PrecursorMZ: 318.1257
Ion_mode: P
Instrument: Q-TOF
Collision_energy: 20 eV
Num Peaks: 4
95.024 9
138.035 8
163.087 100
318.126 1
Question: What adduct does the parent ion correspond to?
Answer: [M+H]+
Question: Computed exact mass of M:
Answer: 317.1176
Question: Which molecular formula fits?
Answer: C16H16FN3O3
Question: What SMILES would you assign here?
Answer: Fc1ccc(C(=O)O)cc1NC(=O)c1ccn(C2CCCC2)n1
Question: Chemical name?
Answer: 3-(1-cyclopentyl-1H-pyrazole-3-amido)-4-fluorobenzoic acid
